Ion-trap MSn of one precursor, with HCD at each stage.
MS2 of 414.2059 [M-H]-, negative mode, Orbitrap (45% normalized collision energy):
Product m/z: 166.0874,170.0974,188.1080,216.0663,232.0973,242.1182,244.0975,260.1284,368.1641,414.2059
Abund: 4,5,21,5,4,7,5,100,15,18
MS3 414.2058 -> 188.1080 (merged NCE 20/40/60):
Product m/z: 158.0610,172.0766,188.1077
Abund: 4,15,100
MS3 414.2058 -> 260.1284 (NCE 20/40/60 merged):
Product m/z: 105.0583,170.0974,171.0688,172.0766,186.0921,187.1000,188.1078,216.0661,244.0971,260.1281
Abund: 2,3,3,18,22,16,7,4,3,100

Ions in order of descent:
C27H28NO3- -(C15H14O2)-> C12H14NO-
C27H28NO3- -(C12H10)-> C15H18NO3-
1. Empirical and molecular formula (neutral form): C27H29NO3
2. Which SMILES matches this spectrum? CCOC(=O)C1=C(C)NC2=C(C(=O)CC(C)(C)C2)C1c1ccc(-c2ccccc2)cc1
3. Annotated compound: ITD-1
